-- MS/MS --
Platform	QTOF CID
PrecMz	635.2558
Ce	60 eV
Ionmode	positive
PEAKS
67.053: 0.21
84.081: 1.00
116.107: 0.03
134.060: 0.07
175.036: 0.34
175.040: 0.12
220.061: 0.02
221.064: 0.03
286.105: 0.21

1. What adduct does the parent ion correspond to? [2M+H]+
2. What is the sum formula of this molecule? C15H18F3NO3
3. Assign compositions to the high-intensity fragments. 286.105 C14H15F3NO2+, 84.081 C5H10N+, 67.053 C5H7+
4. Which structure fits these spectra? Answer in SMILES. COCC1CCC1NC(=O)Cc1cccc(OC(F)(F)F)c1
